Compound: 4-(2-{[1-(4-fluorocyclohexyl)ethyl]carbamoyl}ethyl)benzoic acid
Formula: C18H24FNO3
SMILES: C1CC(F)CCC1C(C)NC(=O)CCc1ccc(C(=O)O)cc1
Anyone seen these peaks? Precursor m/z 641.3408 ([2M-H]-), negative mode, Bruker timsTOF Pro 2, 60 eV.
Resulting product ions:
148.0776:11  174.0922:17[C11H12NO-]  213.1274:3[C15H17O-]  256.1703:96[C17H22NO-]  320.1666:100[C18H23FNO3-]
CCS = 249.2
